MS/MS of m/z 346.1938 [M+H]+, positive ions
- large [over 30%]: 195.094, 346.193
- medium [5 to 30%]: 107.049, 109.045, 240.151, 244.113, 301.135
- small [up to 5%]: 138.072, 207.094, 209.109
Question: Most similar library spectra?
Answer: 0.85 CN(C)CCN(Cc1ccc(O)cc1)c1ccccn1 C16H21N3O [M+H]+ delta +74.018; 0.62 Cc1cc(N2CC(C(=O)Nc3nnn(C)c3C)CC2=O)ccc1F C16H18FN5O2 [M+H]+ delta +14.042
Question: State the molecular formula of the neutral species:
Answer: C19H24FN3O2
Question: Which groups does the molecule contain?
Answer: phenol, tertiary amine, urea, benzene ring, aryl fluoride
Question: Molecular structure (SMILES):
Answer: CN(C)Cc1ccc(CNC(=O)N(C)Cc2ccc(O)cc2)cc1F
Question: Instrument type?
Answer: Bruker timsTOF Pro 2
Question: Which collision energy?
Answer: 20 eV
Question: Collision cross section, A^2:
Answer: 172.1
